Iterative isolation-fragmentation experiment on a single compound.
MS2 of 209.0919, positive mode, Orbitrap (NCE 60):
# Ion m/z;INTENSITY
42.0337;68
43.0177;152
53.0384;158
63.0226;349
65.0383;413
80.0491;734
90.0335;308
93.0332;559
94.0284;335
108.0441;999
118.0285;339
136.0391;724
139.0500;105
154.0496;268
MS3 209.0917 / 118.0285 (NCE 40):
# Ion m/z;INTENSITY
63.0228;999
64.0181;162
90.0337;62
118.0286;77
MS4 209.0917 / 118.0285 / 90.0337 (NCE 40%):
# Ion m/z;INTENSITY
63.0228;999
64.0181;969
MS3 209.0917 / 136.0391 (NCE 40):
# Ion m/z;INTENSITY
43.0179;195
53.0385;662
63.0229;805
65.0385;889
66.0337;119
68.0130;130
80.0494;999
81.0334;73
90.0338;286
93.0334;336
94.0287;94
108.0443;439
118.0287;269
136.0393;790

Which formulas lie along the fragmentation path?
C10H13N2O3+, minus C3H9NO2 gives C7H4NO+, minus CO gives C6H4N+
C10H13N2O3+, minus C3H7NO gives C7H6NO2+
Precursor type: [M+H]+. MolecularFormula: C10H12N2O3. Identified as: 6-(dimethylcarbamoyl)-2-methylpyridine-3-carboxylic acid. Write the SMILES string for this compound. c1(C(=O)N(C)C)ccc(C(=O)O)c(C)n1.
